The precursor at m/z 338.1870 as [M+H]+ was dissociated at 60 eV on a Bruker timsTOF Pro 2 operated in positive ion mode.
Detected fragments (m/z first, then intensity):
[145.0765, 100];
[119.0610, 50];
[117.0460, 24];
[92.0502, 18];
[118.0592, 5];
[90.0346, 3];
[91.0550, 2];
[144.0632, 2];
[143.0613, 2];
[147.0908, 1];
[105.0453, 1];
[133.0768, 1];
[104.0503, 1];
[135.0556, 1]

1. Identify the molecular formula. C20H23N3O2
2. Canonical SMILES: COc1cccc(C2CC(O)CN2Cc2cn3c(C)cccc3n2)c1
